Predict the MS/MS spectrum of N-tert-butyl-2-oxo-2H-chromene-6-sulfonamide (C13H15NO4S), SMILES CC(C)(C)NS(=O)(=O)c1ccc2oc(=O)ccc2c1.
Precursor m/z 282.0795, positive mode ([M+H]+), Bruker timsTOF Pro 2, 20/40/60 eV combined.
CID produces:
89.039 105, 90.047 59, 91.055 72, 102.047 37 C8H6+, 117.034 50 C8H5O+, 118.042 175 C8H6O+, 118.066 58, 145.029 64 C9H5O2+, 146.037 207 C9H6O2+, 226.018 1000 C9H8NO4S+, 282.080 446 C13H16NO4S+
Collision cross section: 166.3
